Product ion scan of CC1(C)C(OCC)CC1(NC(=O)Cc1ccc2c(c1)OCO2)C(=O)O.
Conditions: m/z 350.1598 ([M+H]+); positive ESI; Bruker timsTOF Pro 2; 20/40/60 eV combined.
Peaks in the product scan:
77.039 : 0.117 C6H5+;
79.055 : 0.098 C6H7+;
80.052 : 0.030;
81.058 : 0.039 C5H7N+;
81.071 : 0.047 C6H9+;
96.081 : 0.292 C6H10N+;
97.065 : 0.088 C6H9O+;
98.097 : 0.032 C6H12N+;
105.034 : 0.044 C7H5O+;
114.092 : 0.163 C6H12NO+;
124.076 : 0.059 C7H10NO+;
125.060 : 0.064 C7H9O2+;
135.045 : 1.000 C8H7O2+;
142.087 : 0.116 C7H12NO2+;
142.123 : 0.581 C8H16NO+;
170.118 : 0.024 C9H16NO2+;
188.129 : 0.357 C9H18NO3+;
304.155 : 0.724 C17H22NO4+;
332.150 : 0.095 C18H22NO5+;
350.161 : 0.139 C18H24NO6+
Ion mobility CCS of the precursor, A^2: 178.2
